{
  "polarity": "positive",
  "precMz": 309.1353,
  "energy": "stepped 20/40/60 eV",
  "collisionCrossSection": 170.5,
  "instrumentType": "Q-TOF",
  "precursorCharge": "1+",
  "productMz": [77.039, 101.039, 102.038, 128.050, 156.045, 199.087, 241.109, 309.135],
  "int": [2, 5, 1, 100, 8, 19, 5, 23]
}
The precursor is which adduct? [M+H]+
Write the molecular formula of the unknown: C17H16N4O2
Can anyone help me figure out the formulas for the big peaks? 241.109 C13H13N4O+, 199.087 C12H11N2O+, 156.045 C10H6NO+, 128.050 C9H6N+
Best-matching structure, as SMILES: CN(Cc1noc(C2CC2)n1)C(=O)c1ccc2ccccc2n1
